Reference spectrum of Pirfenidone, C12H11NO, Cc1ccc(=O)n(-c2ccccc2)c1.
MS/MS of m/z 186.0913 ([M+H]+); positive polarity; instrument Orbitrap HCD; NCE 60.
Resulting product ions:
strong (>30%): 65.0383 92.0492 95.0489 110.0598
medium (5-30%): 51.0228 77.0383 104.0492 115.0540 143.0727 158.0962 186.0913
weak (<5%): 53.0384 141.0697 157.0884 167.0728
